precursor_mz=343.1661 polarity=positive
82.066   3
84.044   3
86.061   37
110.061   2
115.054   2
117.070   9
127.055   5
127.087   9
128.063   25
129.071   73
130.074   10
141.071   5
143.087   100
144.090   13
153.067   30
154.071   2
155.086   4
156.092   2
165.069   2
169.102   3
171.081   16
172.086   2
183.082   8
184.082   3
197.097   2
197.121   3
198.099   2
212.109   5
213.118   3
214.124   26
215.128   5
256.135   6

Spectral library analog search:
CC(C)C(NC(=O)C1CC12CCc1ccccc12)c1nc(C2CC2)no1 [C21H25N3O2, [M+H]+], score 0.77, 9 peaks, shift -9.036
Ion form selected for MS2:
[M+H]+
What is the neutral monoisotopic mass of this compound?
342.1580
Formula:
C19H22N2O4
What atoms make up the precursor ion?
C19H23N2O4+
Identify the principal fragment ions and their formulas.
214.124 C14H16NO+; 153.067 C7H9N2O2+; 143.087 C11H11+; 129.071 C10H9+; 86.061 C4H8NO+
Q: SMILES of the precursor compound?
Cc1noc(C)c1N(C)C(=O)CC1(C(=O)O)CCCc2ccccc21
MS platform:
Bruker timsTOF Pro 2
Collision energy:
40 eV
CCS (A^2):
172.4
